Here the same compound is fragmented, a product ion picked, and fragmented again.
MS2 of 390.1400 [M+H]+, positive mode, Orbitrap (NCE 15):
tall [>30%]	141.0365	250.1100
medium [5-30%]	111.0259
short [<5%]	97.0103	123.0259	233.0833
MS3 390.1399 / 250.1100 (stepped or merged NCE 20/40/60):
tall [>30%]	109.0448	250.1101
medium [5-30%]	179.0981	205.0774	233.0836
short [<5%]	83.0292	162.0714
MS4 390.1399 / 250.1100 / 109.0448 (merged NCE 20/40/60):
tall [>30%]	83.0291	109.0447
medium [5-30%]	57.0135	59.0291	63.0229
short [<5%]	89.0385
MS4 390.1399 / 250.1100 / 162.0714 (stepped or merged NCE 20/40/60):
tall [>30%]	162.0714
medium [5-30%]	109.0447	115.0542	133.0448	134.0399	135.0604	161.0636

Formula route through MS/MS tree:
C18H21FN5O2S+, minus C7H8OS gives C11H13FN5O+, minus C4H7N5O gives C7H6F+
{"formula": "C18H20FN5O2S", "smiles": "Cc1c(NC(=O)NC(CCO)c2cccs2)nnn1Cc1ccccc1F"}
